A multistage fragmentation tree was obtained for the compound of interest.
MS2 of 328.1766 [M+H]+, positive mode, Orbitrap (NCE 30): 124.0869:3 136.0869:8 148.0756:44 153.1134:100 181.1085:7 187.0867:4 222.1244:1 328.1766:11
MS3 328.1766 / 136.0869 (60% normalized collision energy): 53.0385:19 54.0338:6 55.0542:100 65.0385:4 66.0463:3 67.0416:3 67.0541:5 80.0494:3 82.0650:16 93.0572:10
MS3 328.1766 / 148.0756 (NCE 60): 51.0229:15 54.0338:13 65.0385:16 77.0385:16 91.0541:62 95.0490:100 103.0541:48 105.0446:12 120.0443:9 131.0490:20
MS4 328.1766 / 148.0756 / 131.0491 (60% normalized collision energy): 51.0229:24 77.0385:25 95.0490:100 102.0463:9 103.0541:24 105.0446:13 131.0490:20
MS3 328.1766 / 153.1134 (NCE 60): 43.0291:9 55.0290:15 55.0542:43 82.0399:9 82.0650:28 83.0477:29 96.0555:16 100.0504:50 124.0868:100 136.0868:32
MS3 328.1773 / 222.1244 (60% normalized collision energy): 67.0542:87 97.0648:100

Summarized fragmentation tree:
C17H22N5O2+, minus C10H12N2O2 gives C7H10N3+
C17H22N5O2+, minus C8H12N4O gives C9H10NO+, minus H3N gives C9H7O+
C17H22N5O2+, minus C10H9NO2 gives C7H13N4+
{"formula": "C17H21N5O2", "name": "N-({5H,6H,7H,8H-[1,2,4]triazolo[4,3-a]pyridin-3-yl}methyl)-2,3,4,5-tetrahydro-1,4-benzoxazepine-5-carboxamide", "smiles": "O=C(NCc1nnc2n1CCCC2)C1NCCOc2ccccc21"}
